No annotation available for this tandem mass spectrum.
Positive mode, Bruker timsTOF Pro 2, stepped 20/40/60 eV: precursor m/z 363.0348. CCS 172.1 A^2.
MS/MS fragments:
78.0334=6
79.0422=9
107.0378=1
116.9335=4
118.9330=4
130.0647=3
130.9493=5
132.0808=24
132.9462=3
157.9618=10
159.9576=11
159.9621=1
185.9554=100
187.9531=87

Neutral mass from [M+H]+: 363.0348 - 1.0073 = 362.0275 Da.
Elemental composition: C16H15BrN2O3, +2.5 ppm, RDBE 10.
Consistent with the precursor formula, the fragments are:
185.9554 C6H5BrNO+, loss of C10H11NO2
157.9618 C5H5BrN+, loss of C11H11NO3
132.0808 C9H10N+, loss of C7H6BrNO3
130.0647 C9H8N+, loss of C7H8BrNO3
79.0422 C5H5N+, loss of C11H11BrNO3
78.0334 C5H4N+, loss of C11H12BrNO3
Result: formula C16H15BrN2O3, SMILES Cn1cc(Br)cc1C(=O)N1Cc2ccccc2CC1C(=O)O
